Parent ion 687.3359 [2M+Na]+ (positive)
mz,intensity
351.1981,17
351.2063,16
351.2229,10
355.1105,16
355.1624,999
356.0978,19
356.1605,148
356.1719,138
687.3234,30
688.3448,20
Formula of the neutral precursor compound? C18H24N2O4
Composition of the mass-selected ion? C36H48N4NaO8+
MS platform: Bruker timsTOF Pro 2
CE: 20 eV
Collision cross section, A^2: 261.2
